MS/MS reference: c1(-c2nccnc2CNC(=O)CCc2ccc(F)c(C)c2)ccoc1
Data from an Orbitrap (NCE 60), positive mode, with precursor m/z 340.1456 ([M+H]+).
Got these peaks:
(104.0492,8)|(115.0540,3)|(117.0697,5)|(123.0602,52)|(131.0602,90)|(137.0759,18)|(157.0396,3)|(159.0552,100)
